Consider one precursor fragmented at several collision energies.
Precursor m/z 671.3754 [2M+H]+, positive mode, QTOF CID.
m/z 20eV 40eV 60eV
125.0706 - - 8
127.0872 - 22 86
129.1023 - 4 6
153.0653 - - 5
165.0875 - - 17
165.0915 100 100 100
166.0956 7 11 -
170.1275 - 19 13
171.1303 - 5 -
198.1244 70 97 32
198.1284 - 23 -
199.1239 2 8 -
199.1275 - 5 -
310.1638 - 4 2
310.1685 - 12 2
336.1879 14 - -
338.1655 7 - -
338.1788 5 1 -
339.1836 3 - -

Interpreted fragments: 198.1244 C9H16N3O2+, 170.1275 C8H16N3O+, 165.0915 C10H13O2+, 127.0872 C6H11N2O+. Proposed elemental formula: C17H25N3O4. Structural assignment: CCN1CCN(C(=O)NC(C)c2ccc(OC)cc2OC)CC1=O.
